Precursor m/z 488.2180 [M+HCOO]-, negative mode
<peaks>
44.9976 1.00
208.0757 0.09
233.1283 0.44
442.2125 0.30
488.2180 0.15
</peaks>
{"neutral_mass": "443.2209", "candidate_formulas": "C13H34N9O4PS (+1.3 ppm), C19H30F5N3O3 (-2.1 ppm), C27H29N3O3 (-2.5 ppm), C23H33N5S2 (+4.6 ppm); 59 CHNOPSFCl formulas within 5 ppm", "formula": "C27H29N3O3", "fragments": "442.2125 C27H28N3O3-", "rdbe": "15", "smiles": "CCOc1ccc(N2CC(CNC(=O)NC(c3ccccc3)c3ccccc3)CC2=O)cc1", "instrument": "Orbitrap ID-X", "collision_energy": "15% (normalized)"}
